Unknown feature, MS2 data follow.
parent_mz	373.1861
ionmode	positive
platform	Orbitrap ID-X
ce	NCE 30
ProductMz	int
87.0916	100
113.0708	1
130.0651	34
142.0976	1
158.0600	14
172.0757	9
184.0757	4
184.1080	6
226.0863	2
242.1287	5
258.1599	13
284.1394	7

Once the [M+H]+ adduct is accounted for, M = 373.1861 - 1.0073 = 372.1788 Da.
Note: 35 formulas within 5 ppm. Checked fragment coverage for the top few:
C13H25N8O3P +0.3 ppm, 98%
C12H21FN10O3 +1.6 ppm, 98%
C19H24N4O4 -2.5 ppm, 100%
C15H20N10O2 +4.7 ppm, 97%
Looks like C19H24N4O4 is the answer: fragments fit, -2.5 ppm, RDBE 10.
Top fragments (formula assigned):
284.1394 C16H18N3O2+, loss of C3H7NO2
258.1599 C15H20N3O+, loss of C4H5NO3
242.1287 C14H16N3O+, loss of C5H9NO3
184.1080 C8H14N3O2+, loss of C11H11NO2
172.0757 C11H10NO+, loss of C8H15N3O3
130.0651 C9H8N+, loss of C10H17N3O4; indolylmethyl (quinolinium)
87.0916 C4H11N2+, loss of C15H14N2O4
Verdict: O=C(O)CCNC(=O)N1CCN(C(=O)CCc2c[nH]c3ccccc23)CC1 (formula C19H24N4O4).
Closely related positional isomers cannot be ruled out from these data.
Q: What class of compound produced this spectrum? Tryptamines and derivatives
